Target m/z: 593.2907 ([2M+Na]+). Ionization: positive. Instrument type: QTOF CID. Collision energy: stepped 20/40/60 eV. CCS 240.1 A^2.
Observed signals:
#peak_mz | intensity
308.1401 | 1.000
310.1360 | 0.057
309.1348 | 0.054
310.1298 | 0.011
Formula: C13H23N3O2S
